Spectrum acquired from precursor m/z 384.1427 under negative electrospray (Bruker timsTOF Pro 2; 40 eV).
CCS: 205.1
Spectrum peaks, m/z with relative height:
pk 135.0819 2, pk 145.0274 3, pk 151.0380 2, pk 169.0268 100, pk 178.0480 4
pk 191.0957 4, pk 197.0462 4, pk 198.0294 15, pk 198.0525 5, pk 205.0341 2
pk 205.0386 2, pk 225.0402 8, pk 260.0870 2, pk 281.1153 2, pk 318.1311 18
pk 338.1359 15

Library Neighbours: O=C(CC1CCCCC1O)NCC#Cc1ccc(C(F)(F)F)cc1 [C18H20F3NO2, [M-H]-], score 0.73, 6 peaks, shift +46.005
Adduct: [M+HCOO]-
Formula: C18H20F3NO2
Precursor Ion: C19H21F3NO4-
Groups: amide; benzene ring; trifluoromethyl; alkyne
Smiles: CC(C(=O)NCC#Cc1ccc(C(F)(F)F)cc1)C1CCOCC1
Name: 2-(oxan-4-yl)-N-{3-[4-(trifluoromethyl)phenyl]prop-2-yn-1-yl}propanamide
